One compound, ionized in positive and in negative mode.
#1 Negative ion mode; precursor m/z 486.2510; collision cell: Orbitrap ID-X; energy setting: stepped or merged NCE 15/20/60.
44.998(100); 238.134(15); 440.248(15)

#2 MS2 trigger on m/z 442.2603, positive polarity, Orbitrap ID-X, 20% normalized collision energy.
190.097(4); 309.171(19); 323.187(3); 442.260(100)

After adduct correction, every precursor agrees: 441.2528 from 486.2510 as [M+HCOO]-, 441.2530 from 442.2603 as [M+H]+.
FORMULA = C27H31N5O
FRAGMENTS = from the [M+H]+ precursor, 309.171 C18H21N4O+; 190.097 C10H12N3O+
SMILES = O=C(NCCN1CCc2ccccc2C1)c1ccnc(N2CCNC(c3ccccc3)C2)c1
NAME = 2-(3-PHENYLPIPERAZIN-1-YL)-N-[2-(1,2,3,4-TETRAHYDROISOQUINOLIN-2-YL)ETHYL]PYRIDINE-4-CARBOXAMIDE
